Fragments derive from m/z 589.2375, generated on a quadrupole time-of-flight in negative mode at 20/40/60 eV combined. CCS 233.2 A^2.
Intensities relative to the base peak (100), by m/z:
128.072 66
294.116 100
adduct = [2M-H]-
neutral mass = 295.1220
formula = C15H18FNO4
rdbe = 7
groups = carboxylic acid, amide, methoxy, benzene ring, aryl fluoride
smiles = O=C(O)C1(NC(=O)Cc2ccc(OC)c(F)c2)CCCC1
